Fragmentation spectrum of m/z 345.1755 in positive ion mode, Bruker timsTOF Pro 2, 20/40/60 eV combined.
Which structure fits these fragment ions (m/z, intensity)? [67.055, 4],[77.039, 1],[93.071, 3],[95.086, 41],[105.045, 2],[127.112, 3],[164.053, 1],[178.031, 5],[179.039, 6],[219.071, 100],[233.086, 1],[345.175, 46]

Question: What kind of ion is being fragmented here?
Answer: [M+H]+
Question: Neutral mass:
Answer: 344.1671
Question: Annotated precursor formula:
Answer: C18H25N4OS+
Question: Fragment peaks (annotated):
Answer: 219.071 C10H11N4S+; 179.039 C7H7N4S+; 127.112 C8H15O+; 95.086 C7H11+; 93.071 C7H9+; 67.055 C5H7+
Question: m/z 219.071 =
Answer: C10H11N4S+
Question: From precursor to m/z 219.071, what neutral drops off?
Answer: C8H14O
Question: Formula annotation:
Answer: C18H24N4OS
Question: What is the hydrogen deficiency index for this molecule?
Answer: 9
Question: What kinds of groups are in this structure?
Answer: methoxy, thioether, pyridine
Question: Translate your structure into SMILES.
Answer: C=CCn1c(SCC2(COC)CCCC2)nnc1-c1cccnc1
